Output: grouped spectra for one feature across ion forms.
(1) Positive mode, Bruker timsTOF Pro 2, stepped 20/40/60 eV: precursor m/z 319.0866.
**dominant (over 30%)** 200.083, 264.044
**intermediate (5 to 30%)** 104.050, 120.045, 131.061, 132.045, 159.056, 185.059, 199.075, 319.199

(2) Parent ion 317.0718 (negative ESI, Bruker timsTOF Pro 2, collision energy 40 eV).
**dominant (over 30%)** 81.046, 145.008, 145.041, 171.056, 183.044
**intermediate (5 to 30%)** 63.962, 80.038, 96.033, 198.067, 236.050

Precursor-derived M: 318.0793 from 319.0866 as [M+H]+, 318.0791 from 317.0718 as [M-H]-.
formula: C14H14N4O3S
fragments: from the [M-H]- precursor, 171.056 C10H7N2O-; 145.041 C8H5N2O-; 145.008 C4H5N2O2S-; 81.046 C4H5N2-; 63.962 O2S-
smiles: C#CCNC(=O)c1ccccc1NS(=O)(=O)c1cn(C)cn1
